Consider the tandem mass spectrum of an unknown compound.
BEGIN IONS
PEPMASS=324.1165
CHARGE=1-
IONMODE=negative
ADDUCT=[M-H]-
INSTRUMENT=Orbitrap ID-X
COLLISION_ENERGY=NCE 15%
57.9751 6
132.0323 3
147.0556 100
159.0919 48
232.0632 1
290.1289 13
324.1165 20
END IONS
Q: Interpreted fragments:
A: 159.0919 C10H11N2-; 57.9751 CNS-
Q: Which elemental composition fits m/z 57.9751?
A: CNS-
Q: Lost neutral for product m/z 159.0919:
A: C8H7NOS
Q: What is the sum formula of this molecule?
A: C18H19N3OS
Q: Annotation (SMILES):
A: COc1ccc(NC(=S)NCCc2c[nH]c3ccccc23)cc1
